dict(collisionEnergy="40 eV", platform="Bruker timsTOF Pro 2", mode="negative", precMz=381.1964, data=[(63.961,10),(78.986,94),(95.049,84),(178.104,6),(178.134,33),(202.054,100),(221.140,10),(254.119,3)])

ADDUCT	[M-H]-
PRECURSOR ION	C18H29N4O3S-
FRAGMENTS	202.054 C8H12NO3S-; 95.049 C6H7O-; 78.986 CH3O2S-
FORMULA	C18H30N4O3S
RDBE	6
GROUPS	sulfone; urea; pyrazole
SMILES	Cc1cc(NC(=O)NC2CCCCC2S(C)(=O)=O)nn1C1CCCCC1
